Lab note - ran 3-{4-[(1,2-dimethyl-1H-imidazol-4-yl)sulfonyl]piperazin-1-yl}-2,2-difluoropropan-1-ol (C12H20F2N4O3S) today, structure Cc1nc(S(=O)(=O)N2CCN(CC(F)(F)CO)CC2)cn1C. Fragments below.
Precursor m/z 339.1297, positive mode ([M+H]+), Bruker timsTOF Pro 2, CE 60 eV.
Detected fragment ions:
70.066:117 "C4H8N+"; 83.060:62 "C4H7N2+"; 84.068:119 "C4H8N2+"; 88.056:234 "C4H7FN+"; 95.061:109; 99.092:479 "C5H11N2+"; 106.047:95 "C4H6F2N+"; 108.062:105 "C4H8F2N+"; 118.067:661 "C5H9FNO+"; 120.063:65 "C5H8F2N+"; 138.073:999 "C5H10F2NO+"; 150.073:96 "C6H10F2NO+"
CCS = 170.2
